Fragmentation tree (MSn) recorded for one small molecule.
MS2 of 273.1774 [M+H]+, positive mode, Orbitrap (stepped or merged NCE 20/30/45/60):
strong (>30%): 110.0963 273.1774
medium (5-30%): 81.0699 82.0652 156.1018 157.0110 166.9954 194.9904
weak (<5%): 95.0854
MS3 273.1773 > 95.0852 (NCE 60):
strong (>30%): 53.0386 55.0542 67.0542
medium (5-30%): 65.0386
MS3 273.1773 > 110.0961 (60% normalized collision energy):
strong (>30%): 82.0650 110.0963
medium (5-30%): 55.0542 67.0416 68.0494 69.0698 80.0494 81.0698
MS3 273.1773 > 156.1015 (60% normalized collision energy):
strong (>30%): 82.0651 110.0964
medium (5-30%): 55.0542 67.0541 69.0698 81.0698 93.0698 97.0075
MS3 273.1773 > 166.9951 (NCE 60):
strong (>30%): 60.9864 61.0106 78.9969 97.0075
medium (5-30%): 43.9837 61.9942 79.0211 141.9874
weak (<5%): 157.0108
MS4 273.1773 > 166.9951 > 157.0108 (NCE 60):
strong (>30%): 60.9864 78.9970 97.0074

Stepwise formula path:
C14H23F2N2O+ -(C7H12F2N2O)-> C7H11+
C14H23F2N2O+ -(C7H11F2NO)-> C7H12N+
{"formula": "C14H22F2N2O", "smiles": "CC1(CNC(=O)C23CCCC2NCC3)CC(F)(F)C1"}
